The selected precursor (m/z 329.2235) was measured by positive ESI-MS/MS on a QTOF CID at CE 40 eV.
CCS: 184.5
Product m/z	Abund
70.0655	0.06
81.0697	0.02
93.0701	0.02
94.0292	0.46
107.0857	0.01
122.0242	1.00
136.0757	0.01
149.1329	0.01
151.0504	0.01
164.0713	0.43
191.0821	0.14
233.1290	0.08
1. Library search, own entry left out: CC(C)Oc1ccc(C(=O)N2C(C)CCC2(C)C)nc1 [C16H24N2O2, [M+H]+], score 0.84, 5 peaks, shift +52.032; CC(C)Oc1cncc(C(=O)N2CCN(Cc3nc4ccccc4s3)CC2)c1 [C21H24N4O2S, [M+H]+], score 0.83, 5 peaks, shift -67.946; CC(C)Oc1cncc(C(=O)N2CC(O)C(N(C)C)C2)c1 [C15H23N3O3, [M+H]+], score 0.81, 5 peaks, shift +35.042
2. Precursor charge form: [M+H-H2O]+
3. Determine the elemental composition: C20H30N2O3
4. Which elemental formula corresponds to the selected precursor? C20H29N2O2+
5. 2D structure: CC(C)Oc1ccc(C(=O)N2CCCC2C2CCCCC2(C)O)nc1
